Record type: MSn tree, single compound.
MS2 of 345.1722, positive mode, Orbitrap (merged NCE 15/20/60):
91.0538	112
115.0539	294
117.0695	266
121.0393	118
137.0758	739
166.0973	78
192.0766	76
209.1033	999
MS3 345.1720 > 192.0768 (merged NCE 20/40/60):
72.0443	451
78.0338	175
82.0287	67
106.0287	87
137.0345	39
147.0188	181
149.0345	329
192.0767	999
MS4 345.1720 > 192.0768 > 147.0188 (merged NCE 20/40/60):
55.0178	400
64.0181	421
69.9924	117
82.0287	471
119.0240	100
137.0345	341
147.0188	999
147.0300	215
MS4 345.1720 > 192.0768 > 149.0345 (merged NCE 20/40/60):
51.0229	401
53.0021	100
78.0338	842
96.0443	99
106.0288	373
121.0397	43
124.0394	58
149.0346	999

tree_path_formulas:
C18H22FN4O2+ -(C9H12FN)-> C9H10N3O2+ -(C2H7N)-> C7H3N2O2+
C18H22FN4O2+ -(C9H12FN)-> C9H10N3O2+ -(C2H5N)-> C7H5N2O2+
State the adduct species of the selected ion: [M+H]+. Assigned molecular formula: C18H21FN4O2. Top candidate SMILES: Cc1cc(F)ccc1C(C)NC(=O)Nc1ccc(C(=O)N(C)C)cn1.
